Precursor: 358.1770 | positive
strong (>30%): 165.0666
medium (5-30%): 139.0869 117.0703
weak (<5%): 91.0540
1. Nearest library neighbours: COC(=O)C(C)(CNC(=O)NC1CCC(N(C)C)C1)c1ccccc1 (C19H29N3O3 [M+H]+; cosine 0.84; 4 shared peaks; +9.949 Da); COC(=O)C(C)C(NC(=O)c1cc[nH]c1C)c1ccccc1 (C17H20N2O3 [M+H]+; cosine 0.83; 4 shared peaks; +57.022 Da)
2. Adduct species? [M+H]+
3. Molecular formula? C19H23N3O4
4. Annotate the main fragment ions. 165.0666 C8H9N2O2+, 139.0869 C7H11N2O+, 117.0703 C9H9+
5. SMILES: Cc1cc(=O)n(C)cc1NC(=O)NC(CCC(=O)O)Cc1ccccc1
6. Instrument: Bruker timsTOF Pro 2
7. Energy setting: 40 eV
8. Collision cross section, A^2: 185.0
